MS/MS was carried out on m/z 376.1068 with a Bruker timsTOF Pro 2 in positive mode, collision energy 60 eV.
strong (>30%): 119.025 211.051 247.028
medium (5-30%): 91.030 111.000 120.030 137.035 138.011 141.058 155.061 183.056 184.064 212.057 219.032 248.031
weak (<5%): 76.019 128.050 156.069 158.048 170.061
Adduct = [M+H]+
Formula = C18H18ClN3O4
Smiles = O=C(O)C1CCN(C(=O)Nc2ccnc(Oc3ccccc3Cl)c2)CC1
Name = 1-{[2-(2-chlorophenoxy)pyridin-4-yl]carbamoyl}piperidine-4-carboxylic acid
